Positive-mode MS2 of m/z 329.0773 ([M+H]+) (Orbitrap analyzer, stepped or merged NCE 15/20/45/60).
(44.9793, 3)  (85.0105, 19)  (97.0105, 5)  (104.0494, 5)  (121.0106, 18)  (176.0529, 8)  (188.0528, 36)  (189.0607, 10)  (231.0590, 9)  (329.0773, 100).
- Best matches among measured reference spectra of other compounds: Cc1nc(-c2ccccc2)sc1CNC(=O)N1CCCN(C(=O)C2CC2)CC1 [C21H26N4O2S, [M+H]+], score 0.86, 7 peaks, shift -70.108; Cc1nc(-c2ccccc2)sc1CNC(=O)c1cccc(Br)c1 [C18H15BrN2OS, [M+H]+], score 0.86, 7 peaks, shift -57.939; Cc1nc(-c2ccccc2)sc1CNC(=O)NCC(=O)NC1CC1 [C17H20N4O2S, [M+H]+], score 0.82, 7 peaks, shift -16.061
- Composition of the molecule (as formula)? C17H16N2OS2
- Precursor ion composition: C17H17N2OS2+
- Give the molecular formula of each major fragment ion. 231.0590 C12H11N2OS+; 189.0607 C11H11NS+; 188.0528 C11H10NS+; 176.0529 C10H10NS+; 97.0105 C5H5S+; 85.0105 C4H5S+
- Neutral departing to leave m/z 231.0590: C5H6S
- Structure, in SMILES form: Cc1nc(-c2ccccc2)sc1CNC(=O)Cc1cccs1
